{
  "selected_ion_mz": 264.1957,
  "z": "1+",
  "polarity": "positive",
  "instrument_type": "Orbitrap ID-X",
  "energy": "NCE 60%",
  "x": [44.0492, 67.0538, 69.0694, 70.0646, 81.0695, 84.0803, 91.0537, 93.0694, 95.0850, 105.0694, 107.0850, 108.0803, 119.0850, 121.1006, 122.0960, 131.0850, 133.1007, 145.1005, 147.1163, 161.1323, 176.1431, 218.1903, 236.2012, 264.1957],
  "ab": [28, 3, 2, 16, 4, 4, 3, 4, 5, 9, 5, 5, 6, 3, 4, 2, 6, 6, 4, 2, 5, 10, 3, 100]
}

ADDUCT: [M+H]+
FRAGMENTS: 218.1903 C15H24N+, 145.1005 C11H13+, 133.1007 C10H13+, 119.0850 C9H11+, 105.0694 C8H9+, 95.0850 C7H11+, 70.0646 C4H8N+, 44.0492 C2H6N+
NEUTRAL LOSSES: CH2O2 (formic acid (or H2O + CO)) to 218.1903
FORMULA: C16H25NO2
GROUPS: lactone, tertiary amine, pyrrolidine
SMILES: CC(C)C1C2OC(=O)C1C1CCC3CN(C)C2C31C
NAME: Dendrobine
